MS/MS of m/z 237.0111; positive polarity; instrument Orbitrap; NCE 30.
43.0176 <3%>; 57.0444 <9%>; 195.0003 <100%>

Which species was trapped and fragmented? [M+H]+. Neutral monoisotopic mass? 236.0038. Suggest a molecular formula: C5H8N4O3S2. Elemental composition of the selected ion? C5H9N4O3S2+. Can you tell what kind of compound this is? Azoles / Thiadiazoles. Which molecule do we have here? methazolamide. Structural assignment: CC(=O)N=c1sc(S(N)(=O)=O)nn1C.
